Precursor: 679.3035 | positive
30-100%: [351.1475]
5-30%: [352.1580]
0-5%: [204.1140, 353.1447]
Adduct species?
[2M+Na]+
Formula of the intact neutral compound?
C14H24N4O3S
Identify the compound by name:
1,3,5,6-tetramethyl-4-{[1-(propan-2-yl)-1H-imidazol-4-yl]sulfonyl}piperazin-2-one
Give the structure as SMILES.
CC1C(C)N(S(=O)(=O)c2cn(C(C)C)cn2)C(C)C(=O)N1C
Instrument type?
Bruker timsTOF Pro 2
CE:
20/40/60 eV combined
CCS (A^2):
249.6
